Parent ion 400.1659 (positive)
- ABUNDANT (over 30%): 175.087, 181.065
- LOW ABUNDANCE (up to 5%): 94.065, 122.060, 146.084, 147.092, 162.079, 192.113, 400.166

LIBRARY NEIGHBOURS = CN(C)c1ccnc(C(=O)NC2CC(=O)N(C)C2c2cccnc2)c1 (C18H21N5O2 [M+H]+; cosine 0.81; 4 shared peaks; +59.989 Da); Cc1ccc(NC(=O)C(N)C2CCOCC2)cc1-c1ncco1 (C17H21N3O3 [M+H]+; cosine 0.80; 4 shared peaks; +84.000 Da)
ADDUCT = [M+H]+
FORMULA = C24H21N3O3
FRAGMENTS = 192.113 C10H14N3O+, 181.065 C13H9O+, 175.087 C10H11N2O+, 162.079 C9H10N2O+, 147.092 C9H11N2+
SMILES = Cn1cc(-c2ccco2)nc1CCNC(=O)C1c2ccccc2Oc2ccccc21
INSTRUMENT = Orbitrap ID-X
COLLISION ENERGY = 45% (normalized)
